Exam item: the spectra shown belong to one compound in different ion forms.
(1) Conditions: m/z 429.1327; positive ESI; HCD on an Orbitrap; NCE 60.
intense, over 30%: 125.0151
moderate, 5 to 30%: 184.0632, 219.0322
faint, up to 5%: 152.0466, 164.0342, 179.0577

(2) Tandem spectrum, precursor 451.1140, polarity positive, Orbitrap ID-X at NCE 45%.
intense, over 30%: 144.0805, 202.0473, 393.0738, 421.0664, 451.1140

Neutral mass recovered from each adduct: 428.1254 from 429.1327 as [M+H]+; 428.1248 from 451.1140 as [M+Na]+.
What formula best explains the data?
C21H21ClN4O4
What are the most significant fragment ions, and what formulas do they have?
from the [M+H]+ precursor, 219.0322 C11H8ClN2O+, 125.0151 C7H6Cl+
Structure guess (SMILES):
COc1ccc(C=NNC(=O)c2ccn(Cc3ccc(Cl)cc3)n2)c(OC)c1OC
